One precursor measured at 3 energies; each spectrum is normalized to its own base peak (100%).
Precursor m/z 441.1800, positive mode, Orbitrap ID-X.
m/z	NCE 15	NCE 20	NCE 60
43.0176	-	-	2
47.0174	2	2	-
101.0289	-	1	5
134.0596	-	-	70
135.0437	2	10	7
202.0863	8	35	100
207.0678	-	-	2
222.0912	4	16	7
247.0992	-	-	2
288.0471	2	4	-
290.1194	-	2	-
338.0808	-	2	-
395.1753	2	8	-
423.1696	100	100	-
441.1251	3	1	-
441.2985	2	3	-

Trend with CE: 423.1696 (C27H23N2O3+) dominant early, 202.0863 (C12H12NO2+) dominant late.
ADDUCT: [M+H]+
FORMULA: C27H24N2O4
SMILES: COc1ccc(-c2nc(CN3C(=O)C(O)(c4ccc(C)cc4)c4ccccc43)c(C)o2)cc1
